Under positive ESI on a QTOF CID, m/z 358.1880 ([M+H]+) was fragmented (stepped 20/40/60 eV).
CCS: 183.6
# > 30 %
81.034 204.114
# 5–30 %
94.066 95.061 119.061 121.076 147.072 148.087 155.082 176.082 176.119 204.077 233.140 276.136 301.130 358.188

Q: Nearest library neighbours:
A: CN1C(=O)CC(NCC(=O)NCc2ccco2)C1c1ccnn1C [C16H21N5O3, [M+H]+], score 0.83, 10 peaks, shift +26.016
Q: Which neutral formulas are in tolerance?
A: C18H23N5O3 (+1.8 ppm), C18H28FNO3S (+9.3 ppm), C23H23N3O (-9.5 ppm); 46 CHNOPSFCl formulas within 10 ppm
Q: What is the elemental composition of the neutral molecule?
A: C18H23N5O3
Q: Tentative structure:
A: Cn1nccc1C1C(NCC(=O)NCc2ccco2)CC(=O)N1C1CC1
